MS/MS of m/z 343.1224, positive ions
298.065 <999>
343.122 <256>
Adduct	[M+H]+
Formula	C16H20ClFN2O3
Smiles	CN(C)CCN(CC(=O)O)C(=O)C1CC1c1c(F)cccc1Cl
Instrument	Bruker timsTOF Pro 2
Collision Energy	20 eV
Ccs	176.6
